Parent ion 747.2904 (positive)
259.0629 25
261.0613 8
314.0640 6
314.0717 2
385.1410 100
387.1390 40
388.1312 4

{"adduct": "[2M+Na]+", "formula": "C18H23ClN4O2", "instrument": "Bruker timsTOF Pro 2", "collision_energy": "60 eV", "ccs": "260.9"}
